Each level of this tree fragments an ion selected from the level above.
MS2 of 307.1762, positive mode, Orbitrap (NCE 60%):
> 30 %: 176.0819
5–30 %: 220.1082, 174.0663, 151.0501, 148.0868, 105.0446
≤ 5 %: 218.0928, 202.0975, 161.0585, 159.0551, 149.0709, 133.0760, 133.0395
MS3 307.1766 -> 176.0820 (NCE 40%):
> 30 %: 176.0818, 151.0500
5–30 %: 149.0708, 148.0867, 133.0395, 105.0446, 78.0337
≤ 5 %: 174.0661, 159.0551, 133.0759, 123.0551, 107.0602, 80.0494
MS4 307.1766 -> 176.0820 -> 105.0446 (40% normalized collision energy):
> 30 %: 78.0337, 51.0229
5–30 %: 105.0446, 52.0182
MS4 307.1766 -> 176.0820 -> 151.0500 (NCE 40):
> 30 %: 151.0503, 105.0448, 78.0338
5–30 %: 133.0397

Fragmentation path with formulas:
C15H23N4O3+ -(C6H13NO2)-> C9H10N3O+ -(C3H5NO)-> C6H5N2+
- The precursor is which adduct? [M+H]+
- Neutral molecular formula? C15H22N4O3
- Which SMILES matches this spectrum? Cc1nc(N2CCOCC2)ccc1NC(=O)N1CC(CO)C1
